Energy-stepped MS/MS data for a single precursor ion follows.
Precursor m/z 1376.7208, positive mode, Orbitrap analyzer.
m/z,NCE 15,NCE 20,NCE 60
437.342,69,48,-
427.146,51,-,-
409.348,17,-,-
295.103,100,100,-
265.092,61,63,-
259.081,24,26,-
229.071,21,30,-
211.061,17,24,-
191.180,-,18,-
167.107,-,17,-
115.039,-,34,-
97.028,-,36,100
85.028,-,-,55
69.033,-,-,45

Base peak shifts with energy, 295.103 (C11H19O9+) first, then 97.028 (C5H5O2+) at the top of the ramp.
How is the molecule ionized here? [M+NH4]+
What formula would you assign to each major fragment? 295.103 C11H19O9+; 265.092 C10H17O8+; 259.081 C11H15O7+; 229.071 C10H13O6+; 167.107 C10H15O2+; 115.039 C5H7O3+; 97.028 C5H5O2+; 85.028 C4H5O2+
Which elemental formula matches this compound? C67H106O28
Which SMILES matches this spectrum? C=CC(C)(O)CCC=C(C)C(=O)OC1CC2(C(=O)O)CCC3(C)C(=CCC4C5(C)CCC(OC6OC(COC7OCC(O)C(O)C7O)C(O)C(OC7OCC(O)C(O)C7O)C6OC6OC(CO)C(O)C(O)C6OC6OCC(O)C(O)C6O)C(C)(C)C5CCC43C)C2CC1(C)C
